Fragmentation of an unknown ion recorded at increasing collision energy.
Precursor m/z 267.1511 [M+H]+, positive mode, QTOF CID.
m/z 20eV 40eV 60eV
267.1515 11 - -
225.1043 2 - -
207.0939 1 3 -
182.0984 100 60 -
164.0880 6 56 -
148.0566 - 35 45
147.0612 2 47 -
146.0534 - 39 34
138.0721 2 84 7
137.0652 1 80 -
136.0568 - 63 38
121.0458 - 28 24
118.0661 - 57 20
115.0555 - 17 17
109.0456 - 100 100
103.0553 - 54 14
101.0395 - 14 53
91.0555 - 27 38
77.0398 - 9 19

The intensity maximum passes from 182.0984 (C10H13FNO+) at low energy to 109.0456 (C7H6F+) at high energy.
1. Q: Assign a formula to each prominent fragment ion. 182.0984 C10H13FNO+, 164.0880 C10H11FN+, 148.0566 C9H7FN+, 147.0612 C10H8F+, 146.0534 C10H7F+, 138.0721 C8H9FN+, 137.0652 C8H8FN+, 136.0568 C8H7FN+
2. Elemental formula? C14H19FN2O2
3. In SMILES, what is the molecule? CC(C)NC(=O)N1CCOC(c2cccc(F)c2)C1
